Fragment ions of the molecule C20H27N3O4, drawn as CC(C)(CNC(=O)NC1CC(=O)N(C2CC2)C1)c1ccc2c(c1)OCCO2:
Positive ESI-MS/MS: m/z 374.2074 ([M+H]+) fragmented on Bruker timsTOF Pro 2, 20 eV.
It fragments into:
S (>30%): m/z 374.208 [C20H28N3O4+] 251.140 [C13H19N2O3+] 124.076 [C7H10NO+] 191.107 [C12H15O2+] 141.103 [C7H13N2O+]
M (5-30%): m/z 234.113 [C13H16NO3+] 184.108 [C8H14N3O2+] 115.087 [C5H11N2O+]
W (<5%): m/z 96.081 [C6H10N+] 238.155 [C12H20N3O2+] 208.134 [C12H18NO2+] 99.092 [C5H11N2+]
Ion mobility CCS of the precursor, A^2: 183.9
